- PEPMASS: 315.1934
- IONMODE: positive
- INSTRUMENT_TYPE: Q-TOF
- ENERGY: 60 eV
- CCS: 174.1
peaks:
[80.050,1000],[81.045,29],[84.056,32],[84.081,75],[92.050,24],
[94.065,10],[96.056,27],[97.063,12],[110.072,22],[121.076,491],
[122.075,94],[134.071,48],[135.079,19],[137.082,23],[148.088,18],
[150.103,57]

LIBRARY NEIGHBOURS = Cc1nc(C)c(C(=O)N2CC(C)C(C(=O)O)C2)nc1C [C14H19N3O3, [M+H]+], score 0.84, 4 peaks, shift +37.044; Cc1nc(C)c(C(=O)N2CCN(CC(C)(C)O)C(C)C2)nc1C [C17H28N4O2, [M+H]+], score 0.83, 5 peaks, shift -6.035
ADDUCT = [M+H]+
FORMULA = C16H22N6O
PRECURSOR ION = C16H23N6O+
DIAGNOSTIC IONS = 84.081 = tetrahydropyridinium (piperidine type)
SMILES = Cc1nc(C2CCCCN2C(=O)c2nc(C)c(C)nc2C)n[nH]1
